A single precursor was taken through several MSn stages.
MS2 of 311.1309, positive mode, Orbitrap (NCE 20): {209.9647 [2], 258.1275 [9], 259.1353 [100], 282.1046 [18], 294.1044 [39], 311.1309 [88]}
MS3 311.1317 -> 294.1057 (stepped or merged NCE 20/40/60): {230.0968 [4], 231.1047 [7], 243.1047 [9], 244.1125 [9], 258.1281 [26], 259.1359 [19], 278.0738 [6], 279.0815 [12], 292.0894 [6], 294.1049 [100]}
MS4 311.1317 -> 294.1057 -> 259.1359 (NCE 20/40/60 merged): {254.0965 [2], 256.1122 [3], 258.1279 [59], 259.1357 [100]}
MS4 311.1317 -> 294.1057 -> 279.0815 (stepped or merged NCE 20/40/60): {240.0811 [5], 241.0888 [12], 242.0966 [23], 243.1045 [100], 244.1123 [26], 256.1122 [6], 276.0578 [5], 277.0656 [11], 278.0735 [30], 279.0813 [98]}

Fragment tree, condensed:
C19H20ClN2+ -(H3N)-> C19H17ClN+ -(Cl)-> C19H17N+
C19H20ClN2+ -(H3N)-> C19H17ClN+ -(CH3)-> C18H14ClN+
In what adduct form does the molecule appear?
[M+H]+
Empirical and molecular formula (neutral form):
C19H19ClN2
Which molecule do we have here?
Desloratadine
SMILES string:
Clc1ccc2c(c1)CCc1cccnc1C2=C1CCNCC1
